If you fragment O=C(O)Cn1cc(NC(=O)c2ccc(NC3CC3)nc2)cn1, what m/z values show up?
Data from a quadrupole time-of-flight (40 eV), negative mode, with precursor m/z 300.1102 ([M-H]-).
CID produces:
+++, > 30 %: m/z 133.077 [C8H9N2-]
++, 5–30 %: m/z 214.075 [C10H8N5O-]; 213.078; 200.081; 159.044; 132.069 [C8H8N2-]; 131.061; 122.036 [C5H4N3O-]; 106.068; 93.046 [C5H5N2-]; 91.031 [C5H3N2-]
+, ≤ 5 %: m/z 201.078; 184.052 [C10H6N3O-]; 158.035; 108.021 [C4H2N3O-]; 78.036 [C5H4N-]
Collision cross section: 168.7
